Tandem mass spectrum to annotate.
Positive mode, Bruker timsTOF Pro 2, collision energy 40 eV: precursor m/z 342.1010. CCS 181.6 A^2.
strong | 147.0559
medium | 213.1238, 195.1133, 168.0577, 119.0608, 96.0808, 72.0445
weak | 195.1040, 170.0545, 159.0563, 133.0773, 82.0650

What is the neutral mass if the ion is [M+H]+? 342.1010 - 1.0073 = 341.0937 Da.
Formula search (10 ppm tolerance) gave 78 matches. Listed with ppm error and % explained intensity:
C14H17FN3O4P -1.0 ppm, 100%
C18H16ClN3O2 +1.8 ppm, 98%
C17H16N3O3P +2.3 ppm, 100%
C10H14F3N5O5 -2.9 ppm, 100%
Both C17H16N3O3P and C18H16ClN3O2 rationalize the MS/MS pattern to the same extent, and the correct formula is C18H16ClN3O2 (+1.8 ppm, RDBE 12).
Fragment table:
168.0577 C9H11ClN+, loss of C9H6N2O2
147.0559 C8H7N2O+, loss of C10H10ClNO
119.0608 C7H7N2+, loss of C11H10ClNO2
72.0445 C3H6NO+, loss of C15H11ClN2O
Fragmentation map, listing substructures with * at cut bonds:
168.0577 *N1CCc2ccc(Cl)cc2C1
147.0559 *Cn1c(=O)[nH]c2ccccc21
In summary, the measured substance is O=C(Cn1c(=O)[nH]c2ccccc21)N1CCc2ccc(Cl)cc2C1, of composition C18H16ClN3O2.
